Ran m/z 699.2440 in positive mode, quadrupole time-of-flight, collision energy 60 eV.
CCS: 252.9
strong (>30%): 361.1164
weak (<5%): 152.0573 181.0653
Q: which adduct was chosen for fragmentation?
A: [2M+Na]+
Q: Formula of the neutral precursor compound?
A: C19H18N2O4
Q: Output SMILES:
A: C1(C(N)=O)CN(C(=O)C2c3ccccc3Oc3ccccc32)CCO1
